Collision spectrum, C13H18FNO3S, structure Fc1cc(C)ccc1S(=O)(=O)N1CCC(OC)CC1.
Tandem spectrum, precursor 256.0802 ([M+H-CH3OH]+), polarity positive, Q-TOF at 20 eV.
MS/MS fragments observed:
[
173.0072 | 100
202.0343 | 45
256.0807 | 13
125.0406 | 6
109.0444 | 3
]
CCS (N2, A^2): 148.7
